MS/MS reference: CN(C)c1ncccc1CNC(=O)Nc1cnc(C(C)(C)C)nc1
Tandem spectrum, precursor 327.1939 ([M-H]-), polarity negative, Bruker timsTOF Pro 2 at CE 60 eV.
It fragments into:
strong, above 30% of base peak: m/z 134.0726 135.0800 150.1039
medium, 5-30%: m/z 123.0924
weak, below 5%: m/z 107.0605
Ion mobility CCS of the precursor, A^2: 194.6
